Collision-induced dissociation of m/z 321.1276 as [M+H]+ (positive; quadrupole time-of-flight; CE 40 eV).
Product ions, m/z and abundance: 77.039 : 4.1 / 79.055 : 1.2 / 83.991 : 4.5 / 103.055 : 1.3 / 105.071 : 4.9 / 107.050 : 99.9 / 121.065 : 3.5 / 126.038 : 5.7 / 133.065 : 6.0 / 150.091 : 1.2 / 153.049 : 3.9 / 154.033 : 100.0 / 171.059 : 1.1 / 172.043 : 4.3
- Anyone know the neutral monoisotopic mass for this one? 320.1195
- Write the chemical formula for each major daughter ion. 154.033 C7H8NOS+; 133.065 C9H9O+; 126.038 C6H8NS+; 107.050 C7H7O+; 105.071 C8H9+
- Which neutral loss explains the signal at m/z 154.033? C9H13NO2
- What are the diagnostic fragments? 107.050 = hydroxybenzyl, 77.039 = phenyl
- What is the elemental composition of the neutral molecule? C16H20N2O3S
- Rings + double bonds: 8
- Which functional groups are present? amide, phenol, alcohol, benzene ring, thiazole
- Compound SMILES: CC(C)c1nc(C(=O)NC(CO)Cc2ccc(O)cc2)cs1
